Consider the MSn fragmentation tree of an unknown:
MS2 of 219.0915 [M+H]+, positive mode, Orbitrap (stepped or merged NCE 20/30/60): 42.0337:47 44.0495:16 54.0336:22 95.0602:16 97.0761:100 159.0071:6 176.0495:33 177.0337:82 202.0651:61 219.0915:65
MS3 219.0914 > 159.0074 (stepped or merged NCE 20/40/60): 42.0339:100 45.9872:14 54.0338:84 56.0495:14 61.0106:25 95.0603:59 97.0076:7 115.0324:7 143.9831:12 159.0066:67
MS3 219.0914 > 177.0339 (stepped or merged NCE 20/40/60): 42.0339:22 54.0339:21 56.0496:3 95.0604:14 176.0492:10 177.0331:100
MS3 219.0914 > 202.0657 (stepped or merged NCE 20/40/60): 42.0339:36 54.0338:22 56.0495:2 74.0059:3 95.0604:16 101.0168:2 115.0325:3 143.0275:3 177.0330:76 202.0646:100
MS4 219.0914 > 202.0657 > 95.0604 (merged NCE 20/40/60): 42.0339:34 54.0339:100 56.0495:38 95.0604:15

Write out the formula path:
C7H15N4O2S+ -(H3N)-> C7H12N3O2S+ -(C2H5NO2S)-> C5H7N2+
Formula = C7H14N4O2S
Smiles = Cc1nc(S(=O)(=O)NCCN)cn1C
